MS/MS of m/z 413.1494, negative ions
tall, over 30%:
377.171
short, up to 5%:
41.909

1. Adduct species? [M+Cl]-
2. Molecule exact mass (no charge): 378.1804
3. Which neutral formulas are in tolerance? C20H22N6O2 (-1.1 ppm), C25H24F2O (+1.3 ppm), C17H23FN6O3 (-4.1 ppm), C17H28F6S (-4.2 ppm); 45 CHNOPSFCl formulas within 5 ppm
4. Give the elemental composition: C20H22N6O2
5. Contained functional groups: amide, methoxy, benzene ring, indole, pyrazole
6. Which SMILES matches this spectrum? C(=O)(Nc1cc(-c2cc3c(OC)cccc3n2CC)[nH]n1)c1ccnn1CC
7. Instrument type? Orbitrap ID-X
8. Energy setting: NCE 15%
